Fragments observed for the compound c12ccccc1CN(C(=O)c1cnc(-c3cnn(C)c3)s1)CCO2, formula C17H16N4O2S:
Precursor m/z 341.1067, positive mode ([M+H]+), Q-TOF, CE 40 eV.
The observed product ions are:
105.070 14
107.050 8
108.056 18
125.017 49
128.017 10
131.049 5
133.065 18
139.033 3
148.076 12
164.028 100
166.043 31
172.076 3
179.052 14
192.023 56
192.054 5
194.038 16
200.071 10
208.054 6
235.065 86
341.107 41
CCS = 182.4
